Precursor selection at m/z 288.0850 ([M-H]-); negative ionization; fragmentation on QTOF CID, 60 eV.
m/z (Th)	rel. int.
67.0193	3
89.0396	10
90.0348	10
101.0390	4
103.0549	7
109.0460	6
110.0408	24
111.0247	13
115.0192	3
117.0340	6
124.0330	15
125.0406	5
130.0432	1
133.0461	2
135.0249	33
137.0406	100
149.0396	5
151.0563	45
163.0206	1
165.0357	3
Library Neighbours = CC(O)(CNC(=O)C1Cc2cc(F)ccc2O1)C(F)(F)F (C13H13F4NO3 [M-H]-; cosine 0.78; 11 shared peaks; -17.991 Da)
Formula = C16H13F2NO2
Fragments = 151.0563 C9H8FO-, 137.0406 C8H6FO-, 135.0249 C8H4FO-
Smiles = O=C(Nc1cccc(F)c1)C1COc2ccc(F)cc2C1
